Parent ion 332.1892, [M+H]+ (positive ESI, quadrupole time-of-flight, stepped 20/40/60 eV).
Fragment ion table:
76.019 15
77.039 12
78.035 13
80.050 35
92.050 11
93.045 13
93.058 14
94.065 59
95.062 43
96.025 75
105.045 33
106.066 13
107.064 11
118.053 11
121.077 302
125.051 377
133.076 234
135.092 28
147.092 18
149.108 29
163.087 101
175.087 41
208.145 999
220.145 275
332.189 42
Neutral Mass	331.1808
Formula	C17H22FN5O
Smiles	CCN1C(=O)CCC(CNc2ncccc2F)C1c1cnn(C)c1
Name	(5R,6S)-1-ethyl-5-{[(3-fluoropyridin-2-yl)amino]methyl}-6-(1-methyl-1H-pyrazol-4-yl)piperidin-2-one
